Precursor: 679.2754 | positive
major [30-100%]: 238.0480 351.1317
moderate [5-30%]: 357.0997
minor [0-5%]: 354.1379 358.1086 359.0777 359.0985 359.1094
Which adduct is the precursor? [2M+Na]+. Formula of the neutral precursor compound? C18H20N2O4. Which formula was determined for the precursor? C36H40N4NaO8+. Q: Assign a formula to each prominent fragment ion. 351.1317 C18H20N2NaO4+; 238.0480 C12H9NNaO3+. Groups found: amide; alcohol; methoxy; benzene ring; pyridine; pyrrolidine. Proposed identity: [(2S,4S)-4-methoxy-1-(4-phenoxypyridine-2-carbonyl)pyrrolidin-2-yl]methanol. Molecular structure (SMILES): COC1CC(CO)N(C(=O)c2cc(Oc3ccccc3)ccn2)C1. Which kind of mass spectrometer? Bruker timsTOF Pro 2. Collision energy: 40 eV. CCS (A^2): 261.7.
